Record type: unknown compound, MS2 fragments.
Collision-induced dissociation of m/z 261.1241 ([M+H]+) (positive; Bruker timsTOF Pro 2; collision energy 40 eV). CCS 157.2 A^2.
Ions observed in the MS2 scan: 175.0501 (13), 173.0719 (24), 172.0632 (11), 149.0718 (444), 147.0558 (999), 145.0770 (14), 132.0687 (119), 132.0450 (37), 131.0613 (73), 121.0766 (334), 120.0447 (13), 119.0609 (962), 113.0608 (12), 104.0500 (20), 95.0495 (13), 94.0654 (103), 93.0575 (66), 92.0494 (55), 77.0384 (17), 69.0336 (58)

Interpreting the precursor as [M+H]+ gives M = 261.1241 - 1.0073, i.e. 260.1168 Da.
Candidates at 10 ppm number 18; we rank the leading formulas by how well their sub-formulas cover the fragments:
C14H16N2O3 +2.8 ppm, 97%
C7H13FN8O2 +8.7 ppm, 96%
C8H17N6O2P +6.8 ppm, 65%
On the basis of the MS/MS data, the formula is C14H16N2O3 (+2.8 ppm; 8 rings and double bonds).
Interpretation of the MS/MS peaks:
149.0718 C8H9N2O+, loss of C6H8O2
147.0558 C8H7N2O+, loss of C6H10O2
132.0687 C8H8N2+, loss of C6H9O3
131.0613 C8H7N2+, loss of C6H10O3
121.0766 C7H9N2+, loss of C7H8O3
119.0609 C7H7N2+, loss of C7H10O3
94.0654 C6H8N+, loss of C8H9NO3
Possible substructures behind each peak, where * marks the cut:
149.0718 *N1CC(=O)Nc2ccccc21
147.0558 *N1CC(=O)Nc2ccccc21
94.0654 *Nc1ccccc1*
Output: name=4-[2-(oxolan-3-yl)acetyl]-1,2,3,4-tetrahydroquinoxalin-2-one; formula=C14H16N2O3; smiles=O=C1CN(C(=O)CC2CCOC2)c2ccccc2N1
